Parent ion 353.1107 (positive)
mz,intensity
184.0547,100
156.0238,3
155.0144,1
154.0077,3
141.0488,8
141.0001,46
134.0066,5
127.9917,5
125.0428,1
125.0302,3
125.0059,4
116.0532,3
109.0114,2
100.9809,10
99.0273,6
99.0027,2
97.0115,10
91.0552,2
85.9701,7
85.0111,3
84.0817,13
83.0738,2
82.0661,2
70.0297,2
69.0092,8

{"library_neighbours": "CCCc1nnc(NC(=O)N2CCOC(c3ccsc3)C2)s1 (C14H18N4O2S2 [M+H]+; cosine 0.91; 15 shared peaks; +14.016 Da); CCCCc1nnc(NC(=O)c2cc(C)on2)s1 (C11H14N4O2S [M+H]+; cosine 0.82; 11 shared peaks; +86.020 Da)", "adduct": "[M+H]+", "candidate_formulas": "C15H20N4O2S2 (+1.9 ppm), C10H22ClFN2O8 (-4.1 ppm), C13H21ClF4O4 (-8.6 ppm), C11H24Cl2F2N4S (-9.2 ppm); 108 CHNOPSFCl formulas within 10 ppm", "formula": "C15H20N4O2S2", "precursor_ion": "C15H21N4O2S2+", "smiles": "CCCCc1nnc(NC(=O)N2CCOC(c3ccsc3)C2)s1", "instrument": "Bruker timsTOF Pro 2", "collision_energy": "60 eV", "ccs": "189.8"}
